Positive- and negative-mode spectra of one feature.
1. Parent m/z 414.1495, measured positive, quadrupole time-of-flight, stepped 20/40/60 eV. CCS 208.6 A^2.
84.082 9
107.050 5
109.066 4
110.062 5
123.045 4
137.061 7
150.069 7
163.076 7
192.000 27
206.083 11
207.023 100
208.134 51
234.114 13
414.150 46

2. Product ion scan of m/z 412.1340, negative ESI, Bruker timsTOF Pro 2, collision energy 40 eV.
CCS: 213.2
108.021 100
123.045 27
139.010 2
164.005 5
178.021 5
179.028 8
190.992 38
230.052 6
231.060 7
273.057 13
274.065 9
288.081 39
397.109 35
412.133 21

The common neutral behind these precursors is 413.1422 from 414.1495 as [M+H]+, 413.1413 from 412.1340 as [M-H]-.
{"formula": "C21H23N3O4S", "fragments": "from the [M-H]- precursor, 397.109 C20H19N3O4S-, 288.081 C14H14N3O2S-, 274.065 C13H12N3O2S-, 190.992 C8H3N2O2S-, 123.045 C7H7O2-", "smiles": "COc1ccc(OC2CCN(C(=O)Nc3nc4c(OC)cccc4s3)CC2)cc1"}
